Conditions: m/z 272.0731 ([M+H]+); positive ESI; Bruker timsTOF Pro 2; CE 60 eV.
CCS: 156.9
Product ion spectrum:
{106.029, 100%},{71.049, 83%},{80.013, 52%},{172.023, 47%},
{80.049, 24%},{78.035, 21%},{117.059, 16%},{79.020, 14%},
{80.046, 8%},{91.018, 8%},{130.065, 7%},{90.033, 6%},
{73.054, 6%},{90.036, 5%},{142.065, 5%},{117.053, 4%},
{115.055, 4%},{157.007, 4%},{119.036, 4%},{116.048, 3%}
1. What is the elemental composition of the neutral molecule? C12H11F2NO4
2. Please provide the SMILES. O=C(Nc1ccc2c(c1)OC(F)(F)O2)C1CCCO1
